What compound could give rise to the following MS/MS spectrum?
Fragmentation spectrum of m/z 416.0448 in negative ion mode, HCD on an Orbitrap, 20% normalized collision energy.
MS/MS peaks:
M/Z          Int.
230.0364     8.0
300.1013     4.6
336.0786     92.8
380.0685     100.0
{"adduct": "[M+Cl]-", "precursor_ion": "C21H16Cl2NO4-", "fragments": "380.0685 C21H15ClNO4-, 336.0786 C20H15ClNO2-, 300.1013 C20H14NO2-", "formula": "C21H16ClNO4", "groups": "carboxylic acid, amide, benzene ring, aryl chloride", "smiles": "O=C(Nc1ccc(Cl)c(C(=O)O)c1)c1ccc(OCc2ccccc2)cc1"}
